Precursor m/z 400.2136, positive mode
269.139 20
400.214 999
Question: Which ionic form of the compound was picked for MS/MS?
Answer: [M+H]+
Question: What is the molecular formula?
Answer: C24H25N5O
Question: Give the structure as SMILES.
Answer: Cc1cc(C)cc(Nc2c(-c3ccc(N4CCOCC4)cc3)nc3cnccn23)c1
Question: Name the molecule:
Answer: N-(3,5-DIMETHYLPHENYL)-2-[4-(MORPHOLIN-4-YL)PHENYL]IMIDAZO[1,2-A]PYRAZIN-3-AMINE
Question: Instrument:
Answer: Orbitrap ID-X
Question: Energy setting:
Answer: 20% (normalized)
